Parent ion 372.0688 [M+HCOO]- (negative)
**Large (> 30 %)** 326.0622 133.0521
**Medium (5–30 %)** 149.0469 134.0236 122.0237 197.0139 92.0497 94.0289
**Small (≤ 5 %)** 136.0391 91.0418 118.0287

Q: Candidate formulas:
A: C16H13F4NS (+0.3 ppm), C8H9F4N7O3 (+0.9 ppm), C13H17N3O3S2 (-1.6 ppm), C8H17F3NO7P (+3.4 ppm), C13H15ClFN5S (-4.5 ppm); 38 CHNOPSFCl formulas within 5 ppm
Q: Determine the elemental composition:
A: C13H17N3O3S2
Q: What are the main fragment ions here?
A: 326.0622 C13H16N3O3S2-; 197.0139 C8H7NO3S-; 92.0497 C6H6N-
Q: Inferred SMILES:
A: CCSC1=NCCN1S(=O)(=O)c1ccc(NC(C)=O)cc1
Q: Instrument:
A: Orbitrap ID-X
Q: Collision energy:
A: NCE 15/20/60 merged
